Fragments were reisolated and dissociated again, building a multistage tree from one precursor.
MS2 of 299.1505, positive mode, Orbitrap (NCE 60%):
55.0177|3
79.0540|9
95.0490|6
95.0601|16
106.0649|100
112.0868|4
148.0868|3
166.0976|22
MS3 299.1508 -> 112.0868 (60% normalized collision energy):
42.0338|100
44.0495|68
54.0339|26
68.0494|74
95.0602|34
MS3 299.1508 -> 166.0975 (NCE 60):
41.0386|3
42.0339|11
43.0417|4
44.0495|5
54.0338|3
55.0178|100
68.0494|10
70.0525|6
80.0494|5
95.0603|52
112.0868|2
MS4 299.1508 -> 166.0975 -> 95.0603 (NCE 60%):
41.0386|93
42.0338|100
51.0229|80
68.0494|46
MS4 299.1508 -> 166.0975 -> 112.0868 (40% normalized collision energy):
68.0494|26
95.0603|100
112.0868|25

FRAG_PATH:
C16H19N4O2+ -(C11H9NO2)-> C5H10N3+
C16H19N4O2+ -(C8H7NO)-> C8H12N3O+ -(C3H5NO)-> C5H7N2+
C16H19N4O2+ -(C8H7NO)-> C8H12N3O+ -(C3H2O)-> C5H10N3+
Question: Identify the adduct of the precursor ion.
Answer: [M+H]+
Question: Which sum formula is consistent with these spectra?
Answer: C16H18N4O2
Question: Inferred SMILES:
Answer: Cc1n[nH]c(C)c1NC(=O)C1CC(=O)N(c2ccccc2)C1
Question: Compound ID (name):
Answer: N-(3,5-dimethyl-1H-pyrazol-4-yl)-5-oxo-1-phenylpyrrolidine-3-carboxamide
